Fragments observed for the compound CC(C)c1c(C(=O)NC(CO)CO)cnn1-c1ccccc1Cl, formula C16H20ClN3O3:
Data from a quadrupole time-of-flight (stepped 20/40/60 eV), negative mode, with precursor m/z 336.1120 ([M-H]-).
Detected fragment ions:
336.112 100
219.069 82
126.012 43
183.092 12
167.061 9
90.035 9
92.051 6
86.025 4
288.092 2
304.084 2
150.012 2
Collision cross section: 182.8
